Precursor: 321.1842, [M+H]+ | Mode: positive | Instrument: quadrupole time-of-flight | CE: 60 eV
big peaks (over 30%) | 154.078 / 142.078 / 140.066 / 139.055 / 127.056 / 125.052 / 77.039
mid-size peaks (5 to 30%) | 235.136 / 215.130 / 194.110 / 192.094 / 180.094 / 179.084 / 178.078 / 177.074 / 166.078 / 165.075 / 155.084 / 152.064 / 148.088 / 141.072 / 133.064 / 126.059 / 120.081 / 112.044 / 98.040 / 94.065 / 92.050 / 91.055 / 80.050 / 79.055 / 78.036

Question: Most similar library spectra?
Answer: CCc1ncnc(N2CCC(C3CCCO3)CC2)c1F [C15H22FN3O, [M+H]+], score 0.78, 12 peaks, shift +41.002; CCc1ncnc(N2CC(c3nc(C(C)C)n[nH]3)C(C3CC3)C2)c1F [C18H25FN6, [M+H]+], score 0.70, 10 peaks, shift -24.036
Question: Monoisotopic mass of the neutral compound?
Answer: 320.1761
Question: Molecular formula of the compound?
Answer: C15H21FN6O
Question: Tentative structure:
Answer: CCc1ncnc(N2CCCCC2c2nc(COC)n[nH]2)c1F
